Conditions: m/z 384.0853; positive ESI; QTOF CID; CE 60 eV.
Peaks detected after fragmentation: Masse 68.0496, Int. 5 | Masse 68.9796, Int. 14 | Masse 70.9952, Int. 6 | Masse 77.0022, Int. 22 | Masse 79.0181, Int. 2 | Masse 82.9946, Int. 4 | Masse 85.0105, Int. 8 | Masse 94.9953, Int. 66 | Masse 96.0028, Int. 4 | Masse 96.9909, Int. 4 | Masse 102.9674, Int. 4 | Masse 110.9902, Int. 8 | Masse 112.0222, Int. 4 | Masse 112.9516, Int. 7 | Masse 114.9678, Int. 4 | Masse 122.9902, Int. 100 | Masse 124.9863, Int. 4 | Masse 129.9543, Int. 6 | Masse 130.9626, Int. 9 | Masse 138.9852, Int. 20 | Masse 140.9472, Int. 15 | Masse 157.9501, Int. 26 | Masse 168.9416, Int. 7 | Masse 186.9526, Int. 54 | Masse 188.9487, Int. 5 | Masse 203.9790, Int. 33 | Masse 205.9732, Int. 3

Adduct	[M+H]+
Neutral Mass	383.0774
Precursor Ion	C16H19FN3O3S2+
Formula	C16H18FN3O3S2
Rdbe	9
Smiles	Cc1cc(S(N)(=O)=O)sc1C(=O)N1CCN(c2ccccc2F)CC1
